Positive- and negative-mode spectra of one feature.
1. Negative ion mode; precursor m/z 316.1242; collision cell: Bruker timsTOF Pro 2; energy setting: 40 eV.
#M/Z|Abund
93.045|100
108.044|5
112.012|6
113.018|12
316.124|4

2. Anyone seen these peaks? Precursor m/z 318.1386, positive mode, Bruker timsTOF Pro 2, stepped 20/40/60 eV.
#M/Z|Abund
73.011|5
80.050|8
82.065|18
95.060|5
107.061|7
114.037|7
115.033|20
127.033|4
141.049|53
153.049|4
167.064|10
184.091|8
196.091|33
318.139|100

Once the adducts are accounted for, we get 317.1315 from 316.1242 as [M-H]-; 317.1313 from 318.1386 as [M+H]+.
1. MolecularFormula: C15H19N5OS
2. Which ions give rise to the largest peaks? from the [M+H]+ precursor, 196.091 C9H14N3S+, 167.064 C8H11N2S+, 141.049 C6H9N2S+, 115.033 C4H7N2S+, 82.065 C5H8N+
3. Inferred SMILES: c1ccc(NC(=O)CN2CCN(c3nc(C)cs3)CC2)cn1
